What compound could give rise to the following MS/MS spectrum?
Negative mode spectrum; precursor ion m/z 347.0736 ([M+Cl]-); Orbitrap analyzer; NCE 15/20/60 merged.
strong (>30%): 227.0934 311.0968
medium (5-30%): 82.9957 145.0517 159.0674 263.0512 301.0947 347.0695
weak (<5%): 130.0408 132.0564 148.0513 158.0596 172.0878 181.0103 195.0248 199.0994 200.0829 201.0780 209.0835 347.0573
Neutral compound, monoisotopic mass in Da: 312.1045. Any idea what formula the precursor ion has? C16H16ClN4OS-. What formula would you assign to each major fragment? 311.0968 C16H15N4OS-, 227.0934 C12H11N4O-, 145.0517 C7H5N4-. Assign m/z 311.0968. C16H15N4OS-. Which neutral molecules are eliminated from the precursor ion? ClH (hydrogen chloride) to 311.0968. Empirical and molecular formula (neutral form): C16H16N4OS. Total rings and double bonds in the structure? 11. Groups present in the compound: alcohol, aniline nitrogen, pyridine, thiophene, pyrimidine. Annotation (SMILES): N(CC(O)(c1cccs1)C1CC1)c1ncnc2ncccc12.
